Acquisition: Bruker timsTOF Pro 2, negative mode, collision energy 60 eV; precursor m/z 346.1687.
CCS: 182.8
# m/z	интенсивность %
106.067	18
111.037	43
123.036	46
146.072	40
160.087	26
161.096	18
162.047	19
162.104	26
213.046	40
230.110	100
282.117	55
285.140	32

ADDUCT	[M-H]-
FORMULA	C17H22FN5O2
FRAGMENTS	282.117 C15H13FN5-; 162.104 C9H12N3-; 146.072 C8H8N3-; 123.036 C6H4FN2-; 111.037 C5H4FN2-
RDBE	9
SMILES	C1(C2CN(c3cc(CO)c(F)cn3)CC2c2nc(COC)n[nH]2)CC1
